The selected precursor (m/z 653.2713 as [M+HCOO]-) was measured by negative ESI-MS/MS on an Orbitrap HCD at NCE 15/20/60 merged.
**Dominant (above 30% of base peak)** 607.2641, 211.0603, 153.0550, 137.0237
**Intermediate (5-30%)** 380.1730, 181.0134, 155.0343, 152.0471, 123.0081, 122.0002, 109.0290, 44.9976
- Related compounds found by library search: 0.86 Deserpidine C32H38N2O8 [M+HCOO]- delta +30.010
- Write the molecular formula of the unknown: C33H40N2O9
- PRECURSOR_FORMULA: C34H41N2O11-
- Formula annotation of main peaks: 607.2641 C33H39N2O9-, 211.0603 C10H11O5-, 153.0550 C8H9O3-
- Substructures: ester, methoxy, tertiary amine, benzene ring, indole, piperidine
- Name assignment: reserpine
- Structure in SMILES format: COC(=O)C1C2CC3c4[nH]c5cc(OC)ccc5c4CCN3CC2CC(OC(=O)c2cc(OC)c(OC)c(OC)c2)C1OC
- Usual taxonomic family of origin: Apocynaceae
